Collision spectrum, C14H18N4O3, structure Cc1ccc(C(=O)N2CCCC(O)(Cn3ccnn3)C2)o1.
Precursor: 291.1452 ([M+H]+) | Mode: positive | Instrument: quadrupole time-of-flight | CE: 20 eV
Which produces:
strong (>30%): 109.029
medium (5-30%): 96.081 192.103 204.102 209.104 291.146
weak (<5%): 162.091 222.113 263.139
Collision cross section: 163.8
